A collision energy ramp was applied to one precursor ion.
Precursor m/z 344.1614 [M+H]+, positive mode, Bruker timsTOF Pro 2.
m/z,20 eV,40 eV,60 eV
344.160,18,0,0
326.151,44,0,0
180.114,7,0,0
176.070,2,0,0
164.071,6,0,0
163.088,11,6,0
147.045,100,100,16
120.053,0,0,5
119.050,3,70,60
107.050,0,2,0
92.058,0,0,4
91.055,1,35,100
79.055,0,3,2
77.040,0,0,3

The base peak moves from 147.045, C9H7O2+, at the lowest energy to 91.055, C7H7+, at the highest.
{"fragments": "326.151 C18H20N3O3+; 163.088 C9H11N2O+; 147.045 C9H7O2+; 119.050 C8H7O+; 91.055 C7H7+", "formula": "C18H21N3O4", "smiles": "Cc1noc(C2CC(O)C(CNC(=O)c3ccc4c(c3)COC4)C2)n1"}
